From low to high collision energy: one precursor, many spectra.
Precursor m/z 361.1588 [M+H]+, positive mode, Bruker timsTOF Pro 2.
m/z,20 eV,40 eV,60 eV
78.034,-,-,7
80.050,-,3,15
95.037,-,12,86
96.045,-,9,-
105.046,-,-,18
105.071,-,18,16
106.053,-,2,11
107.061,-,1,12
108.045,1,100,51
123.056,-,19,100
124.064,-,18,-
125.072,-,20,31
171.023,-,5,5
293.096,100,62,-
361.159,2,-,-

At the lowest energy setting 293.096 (C14H17N2O3S+) is the base peak; at the highest, 123.056 (C6H7N2O+) is.
1. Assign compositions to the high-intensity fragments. 293.096 C14H17N2O3S+, 125.072 C6H9N2O+, 124.064 C6H8N2O+, 123.056 C6H7N2O+, 108.045 C6H6NO+, 107.061 C6H7N2+, 106.053 C6H6N2+, 105.071 C8H9+
2. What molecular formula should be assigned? C19H24N2O3S
3. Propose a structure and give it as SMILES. O=S(=O)(CCc1ccccc1)NCc1ccc(OC2CCCC2)nc1
